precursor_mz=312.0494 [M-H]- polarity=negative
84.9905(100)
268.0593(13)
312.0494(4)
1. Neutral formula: C14H10F3NO4
2. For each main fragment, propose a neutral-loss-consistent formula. 268.0593 C13H9F3NO2-; 84.9905 CF3O-
3. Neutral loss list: CO2 (carbon dioxide) to 268.0593
4. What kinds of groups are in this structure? carboxylic acid; benzene ring; trifluoromethyl
5. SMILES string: O=C(O)c1c(-c2ccccc2OC(F)(F)F)noc1C1CC1
6. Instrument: Orbitrap ID-X
7. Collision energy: NCE 15
